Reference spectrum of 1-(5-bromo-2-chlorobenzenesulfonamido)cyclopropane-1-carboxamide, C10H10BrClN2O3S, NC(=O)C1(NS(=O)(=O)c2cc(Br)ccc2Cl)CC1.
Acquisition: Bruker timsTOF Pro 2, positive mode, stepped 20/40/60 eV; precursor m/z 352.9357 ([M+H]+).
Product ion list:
{"peaks": [[124.007, 164], [137.015, 290], [138.024, 351], [164.027, 1000], [190.908, 191], [202.925, 537], [204.924, 768], [307.914, 662, "C9H8BrClNO2S+"], [309.913, 857]]}
